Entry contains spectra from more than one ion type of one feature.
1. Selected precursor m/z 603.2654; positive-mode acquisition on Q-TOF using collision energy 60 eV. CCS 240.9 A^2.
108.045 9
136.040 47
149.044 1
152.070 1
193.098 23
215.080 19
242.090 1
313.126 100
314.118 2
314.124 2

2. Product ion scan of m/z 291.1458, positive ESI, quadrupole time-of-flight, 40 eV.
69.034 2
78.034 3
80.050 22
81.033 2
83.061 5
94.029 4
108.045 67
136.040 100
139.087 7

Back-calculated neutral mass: 290.1381 from 603.2654 as [2M+Na]+, 290.1385 from 291.1458 as [M+H]+.
1. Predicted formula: C14H18N4O3
2. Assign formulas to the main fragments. from the [M+H]+ precursor, 139.087 C7H11N2O+, 136.040 C7H6NO2+, 108.045 C6H6NO+, 83.061 C4H7N2+, 80.050 C5H6N+
3. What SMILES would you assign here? CCc1nc(C(C)(C)NC(=O)c2ncoc2C2CC2)no1
4. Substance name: 5-cyclopropyl-N-[2-(5-ethyl-1,2,4-oxadiazol-3-yl)propan-2-yl]-1,3-oxazole-4-carboxamide
